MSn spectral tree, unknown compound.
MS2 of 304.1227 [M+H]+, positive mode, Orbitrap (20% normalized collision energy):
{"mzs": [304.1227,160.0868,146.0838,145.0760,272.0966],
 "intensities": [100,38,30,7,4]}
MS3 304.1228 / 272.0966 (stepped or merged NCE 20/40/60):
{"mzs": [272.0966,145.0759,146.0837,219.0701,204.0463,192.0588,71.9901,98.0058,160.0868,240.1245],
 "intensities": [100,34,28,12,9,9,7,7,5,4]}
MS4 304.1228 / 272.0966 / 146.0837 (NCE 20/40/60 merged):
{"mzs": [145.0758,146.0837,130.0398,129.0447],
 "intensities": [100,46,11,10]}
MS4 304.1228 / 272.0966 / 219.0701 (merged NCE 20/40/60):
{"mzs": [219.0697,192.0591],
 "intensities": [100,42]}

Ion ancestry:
C14H18N5OS+, minus CH4O gives C13H14N5S+, minus C3H3N gives C10H11N4S+
Q: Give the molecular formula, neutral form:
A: C14H17N5OS
Q: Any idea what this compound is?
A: 4-[3-(2-methoxyethyl)-[1,2,4]triazolo[3,4-b][1,3,4]thiadiazol-6-yl]-N,N-dimethylaniline
Q: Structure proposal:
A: c1(CCOC)nnc2sc(-c3ccc(N(C)C)cc3)nn12
